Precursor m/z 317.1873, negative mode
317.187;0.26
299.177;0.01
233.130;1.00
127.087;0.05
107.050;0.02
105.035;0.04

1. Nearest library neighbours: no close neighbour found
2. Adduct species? [M-H]-
3. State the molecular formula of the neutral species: C18H26N2O3
4. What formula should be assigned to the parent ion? C18H25N2O3-
5. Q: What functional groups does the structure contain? amide; phenol; alcohol; tertiary amine; benzene ring; piperazine
6. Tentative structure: CC(O)(CC(=O)N1CCN(Cc2ccc(O)cc2)CC1)C1CC1
7. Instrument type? Bruker timsTOF Pro 2
8. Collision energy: 20 eV
9. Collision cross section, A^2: 192.0
